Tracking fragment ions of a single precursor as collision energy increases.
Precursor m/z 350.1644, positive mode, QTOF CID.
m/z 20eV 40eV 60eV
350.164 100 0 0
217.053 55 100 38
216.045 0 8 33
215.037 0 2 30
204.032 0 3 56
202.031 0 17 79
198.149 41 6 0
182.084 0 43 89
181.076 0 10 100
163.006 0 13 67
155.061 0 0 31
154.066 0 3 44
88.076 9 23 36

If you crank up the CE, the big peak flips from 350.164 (C18H25ClN3O2+) to 181.076 (C12H9N2+).
1. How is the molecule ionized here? [M+H]+
2. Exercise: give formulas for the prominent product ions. 217.053 C12H10ClN2+; 215.037 C12H8ClN2+; 204.032 C10H7ClN3+; 198.149 C11H20NO2+; 182.084 C12H10N2+; 181.076 C12H9N2+; 163.006 C8H4ClN2+; 88.076 C4H10NO+
3. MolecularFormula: C18H24ClN3O2
4. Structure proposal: CCOC1CC(CNc2cc(Cl)ccc2C#N)(N2CCOCC2)C1
